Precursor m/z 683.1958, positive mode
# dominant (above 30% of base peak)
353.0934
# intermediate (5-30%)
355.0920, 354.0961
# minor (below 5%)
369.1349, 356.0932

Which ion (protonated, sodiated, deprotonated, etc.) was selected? [2M+Na]+. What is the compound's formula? C17H18N2O3S. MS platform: Bruker timsTOF Pro 2. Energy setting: 20/40/60 eV combined. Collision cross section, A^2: 252.1.
